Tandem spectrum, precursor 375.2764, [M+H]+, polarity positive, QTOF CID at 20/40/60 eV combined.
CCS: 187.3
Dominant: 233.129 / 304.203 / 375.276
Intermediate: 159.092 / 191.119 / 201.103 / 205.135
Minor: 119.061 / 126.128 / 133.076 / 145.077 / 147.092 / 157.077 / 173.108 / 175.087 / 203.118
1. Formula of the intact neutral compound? C21H34N4O2
2. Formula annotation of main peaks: 304.203 C17H26N3O2+, 233.129 C13H17N2O2+, 205.135 C12H17N2O+, 201.103 C12H13N2O+, 191.119 C11H15N2O+, 173.108 C11H13N2+, 159.092 C10H11N2+, 133.076 C8H9N2+
3. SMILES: COCCn1nccc1C12CCC(C1)C2C(=O)NCC(C)(C)N1CCCC1
